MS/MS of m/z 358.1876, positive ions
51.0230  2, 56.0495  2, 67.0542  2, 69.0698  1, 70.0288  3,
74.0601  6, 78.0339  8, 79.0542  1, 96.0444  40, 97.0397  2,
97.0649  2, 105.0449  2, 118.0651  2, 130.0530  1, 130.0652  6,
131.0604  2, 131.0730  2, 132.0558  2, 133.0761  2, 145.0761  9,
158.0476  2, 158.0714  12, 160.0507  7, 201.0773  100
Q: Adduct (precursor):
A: [M+H]+
Q: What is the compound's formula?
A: C18H23N5O3
Q: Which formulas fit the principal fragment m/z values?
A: 201.0773 C10H9N4O+, 158.0714 C9H8N3+, 96.0444 C5H6NO+
Q: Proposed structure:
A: Cc1cc(NC(=O)N2CCOC3(CCCOC3)C2)n(-c2ccccn2)n1
Q: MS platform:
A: Orbitrap ID-X
Q: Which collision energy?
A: NCE 60%
